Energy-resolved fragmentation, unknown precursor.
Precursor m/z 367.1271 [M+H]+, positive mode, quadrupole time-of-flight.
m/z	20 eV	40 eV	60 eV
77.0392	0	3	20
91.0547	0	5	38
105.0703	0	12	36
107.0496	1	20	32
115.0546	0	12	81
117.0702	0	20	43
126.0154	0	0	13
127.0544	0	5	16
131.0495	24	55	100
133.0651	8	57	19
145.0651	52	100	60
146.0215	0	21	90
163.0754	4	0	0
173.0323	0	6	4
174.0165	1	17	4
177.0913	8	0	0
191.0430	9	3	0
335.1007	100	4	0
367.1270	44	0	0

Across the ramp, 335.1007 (C17H14F3N2O2+) is the base peak at the low end and 131.0495 (C9H7O+) at the high end.
1. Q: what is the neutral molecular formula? C18H17F3N2O3
2. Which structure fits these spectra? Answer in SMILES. FC(F)(F)c1cccc(C(=O)NC2(COC)COc3ccccc3C2)n1
